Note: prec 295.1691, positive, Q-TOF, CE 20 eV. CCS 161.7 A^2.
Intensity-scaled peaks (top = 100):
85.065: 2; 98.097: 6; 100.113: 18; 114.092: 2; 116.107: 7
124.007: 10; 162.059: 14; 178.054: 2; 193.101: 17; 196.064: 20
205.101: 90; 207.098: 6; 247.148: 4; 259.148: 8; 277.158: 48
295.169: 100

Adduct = [M+H]+
Neutral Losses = H2O (water) to 277.158
Formula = C12H26N2O4S
Smiles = CN(CC(C)(CO)CO)S(=O)(=O)N1CCCCCC1
Name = 2-{[(azepane-1-sulfonyl)(methyl)amino]methyl}-2-methylpropane-1,3-diol
